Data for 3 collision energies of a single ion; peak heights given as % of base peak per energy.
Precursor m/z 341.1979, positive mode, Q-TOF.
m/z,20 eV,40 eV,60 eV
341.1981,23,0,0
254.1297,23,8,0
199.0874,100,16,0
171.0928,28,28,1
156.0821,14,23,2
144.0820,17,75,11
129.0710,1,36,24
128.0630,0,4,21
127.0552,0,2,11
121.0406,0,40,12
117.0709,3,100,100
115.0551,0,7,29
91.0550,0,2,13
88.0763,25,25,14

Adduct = [M+H]+
Formula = C19H24N4O2
Name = 2-ethyl-5-{[2-(4-methylphenyl)-2-(morpholin-4-yl)ethyl]amino}-1,3-oxazole-4-carbonitrile
Smiles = CCc1nc(C#N)c(NCC(c2ccc(C)cc2)N2CCOCC2)o1
